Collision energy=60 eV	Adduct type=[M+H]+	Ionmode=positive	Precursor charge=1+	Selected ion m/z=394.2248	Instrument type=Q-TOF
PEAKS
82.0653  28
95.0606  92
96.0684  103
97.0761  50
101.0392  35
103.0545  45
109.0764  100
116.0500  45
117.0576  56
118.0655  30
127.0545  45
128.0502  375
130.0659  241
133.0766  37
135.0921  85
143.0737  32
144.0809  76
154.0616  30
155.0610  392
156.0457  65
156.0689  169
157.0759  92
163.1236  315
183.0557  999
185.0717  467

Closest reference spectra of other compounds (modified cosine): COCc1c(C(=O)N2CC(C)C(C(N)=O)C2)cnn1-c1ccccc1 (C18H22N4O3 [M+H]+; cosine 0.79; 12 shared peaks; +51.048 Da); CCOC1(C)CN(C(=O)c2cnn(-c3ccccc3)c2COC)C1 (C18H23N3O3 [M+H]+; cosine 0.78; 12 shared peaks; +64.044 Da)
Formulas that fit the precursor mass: C16H33Cl2N7 (+0.2 ppm), C22H27N5O2 (+2.7 ppm), C19H37ClNO3P (-6.2 ppm), C27H27N3 (-7.6 ppm), C22H32FNO2S (+9.5 ppm); 45 CHNOPSFCl formulas within 10 ppm
Give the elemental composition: C22H27N5O2
Number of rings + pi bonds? 12
Substructures: amide; methoxy; benzene ring; piperidine; imidazole; pyrazole
Molecular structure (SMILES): COCc1c(C(=O)N2CCC(Cc3nccn3C)CC2)cnn1-c1ccccc1
